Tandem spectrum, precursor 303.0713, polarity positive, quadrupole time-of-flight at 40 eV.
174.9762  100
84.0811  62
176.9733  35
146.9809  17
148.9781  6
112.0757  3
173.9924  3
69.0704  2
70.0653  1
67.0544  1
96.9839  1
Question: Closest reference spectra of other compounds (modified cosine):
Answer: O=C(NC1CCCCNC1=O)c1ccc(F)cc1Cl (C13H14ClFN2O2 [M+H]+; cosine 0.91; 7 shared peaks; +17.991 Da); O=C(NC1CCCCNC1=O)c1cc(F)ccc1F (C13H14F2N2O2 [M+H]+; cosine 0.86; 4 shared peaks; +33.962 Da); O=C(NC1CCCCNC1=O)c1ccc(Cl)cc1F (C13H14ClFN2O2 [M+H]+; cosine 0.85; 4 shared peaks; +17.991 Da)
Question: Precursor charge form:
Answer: [M+H]+
Question: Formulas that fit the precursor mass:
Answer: C8H19ClN4O2S2 (+0.8 ppm), C14H11FN4OS (+0.9 ppm), C13H13ClF2N2O2 (+2.2 ppm), C7H16Cl2N6O3 (-6.9 ppm), C7H16FN4O4PS (+8.7 ppm); 58 CHNOPSFCl formulas within 10 ppm
Question: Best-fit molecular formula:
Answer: C13H13ClF2N2O2
Question: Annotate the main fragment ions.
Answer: 174.9762 C7H2ClF2O+, 146.9809 C6H2ClF2+, 112.0757 C6H10NO+, 84.0811 C5H10N+
Question: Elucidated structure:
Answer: O=C(NC1CCCCNC1=O)c1cc(F)c(F)cc1Cl
